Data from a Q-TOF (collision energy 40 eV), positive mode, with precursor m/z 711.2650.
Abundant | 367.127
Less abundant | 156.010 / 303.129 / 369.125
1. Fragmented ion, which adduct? [2M+Na]+
2. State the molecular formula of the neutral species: C16H22F2N2O2S
3. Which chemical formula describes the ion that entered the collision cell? C32H44F4N4NaO4S2+
4. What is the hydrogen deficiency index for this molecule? 6
